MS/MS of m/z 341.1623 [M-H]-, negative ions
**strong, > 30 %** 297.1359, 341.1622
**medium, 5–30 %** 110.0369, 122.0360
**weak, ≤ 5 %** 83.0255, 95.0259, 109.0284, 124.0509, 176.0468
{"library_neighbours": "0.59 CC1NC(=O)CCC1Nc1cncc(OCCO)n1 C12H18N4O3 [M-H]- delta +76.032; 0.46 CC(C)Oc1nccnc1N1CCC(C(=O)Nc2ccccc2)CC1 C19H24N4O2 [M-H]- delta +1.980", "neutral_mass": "342.1692", "formula": "C18H22N4O3", "fragments": "297.1359 C16H17N4O2-, 176.0468 C8H6N3O2-, 122.0360 C5H4N3O-, 110.0369 C4H4N3O-, 95.0259 C4H3N2O-", "smiles": "CN1C(=O)CC(CNc2cncc(OCCO)n2)C1c1ccccc1", "instrument": "Bruker timsTOF Pro 2", "collision_energy": "20/40/60 eV combined", "ccs": "185.4"}
